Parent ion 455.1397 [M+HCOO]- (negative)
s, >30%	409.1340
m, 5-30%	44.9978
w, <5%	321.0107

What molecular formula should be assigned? C21H22N4O3S
Substructures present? amide; thioether; benzene ring; pyridine; piperazine
Exam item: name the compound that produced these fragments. N-{3-[4-(PYRIDIN-2-YL)PIPERAZINE-1-CARBONYL]PHENYL}-5,6-DIHYDRO-1,4-OXATHIINE-2-CARBOXAMIDE
SMILES: O=C(Nc1cccc(C(=O)N2CCN(c3ccccn3)CC2)c1)C1=CSCCO1
Which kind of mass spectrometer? Orbitrap ID-X
Which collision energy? NCE 15%
